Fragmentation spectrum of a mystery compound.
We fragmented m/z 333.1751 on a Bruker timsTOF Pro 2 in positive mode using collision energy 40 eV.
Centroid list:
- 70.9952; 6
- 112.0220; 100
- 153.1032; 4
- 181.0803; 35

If [M+H]+ is correct, the neutral compound is 333.1751 - 1.0073 = 332.1678 Da.
Taking C17H24N4OS from the 35 candidates at 10 ppm (+2.2 ppm error, RDBE 8).
Product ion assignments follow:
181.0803 C9H13N2S+, loss of C8H12N2O
153.1032 C8H13N2O+, loss of C9H12N2S
112.0220 C5H6NS+, loss of C12H19N3O
Everything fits Cc1nc(CN2CCC(Oc3ccnc(CN(C)C)c3)C2)cs1, a C17H24N4OS molecule.
